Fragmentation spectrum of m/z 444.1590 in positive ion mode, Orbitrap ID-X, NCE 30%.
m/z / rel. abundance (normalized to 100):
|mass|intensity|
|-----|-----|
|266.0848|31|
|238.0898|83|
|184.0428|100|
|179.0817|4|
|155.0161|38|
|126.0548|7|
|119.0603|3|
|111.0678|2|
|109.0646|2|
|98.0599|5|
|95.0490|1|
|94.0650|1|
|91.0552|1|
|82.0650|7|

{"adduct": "[M+H]+", "formula": "C22H25N3O5S", "precursor_ion": "C22H26N3O5S+", "smiles": "COc1cccc(-c2noc(C3CCN(S(=O)(=O)c4ccc(C)cc4)CC3)n2)c1OC"}
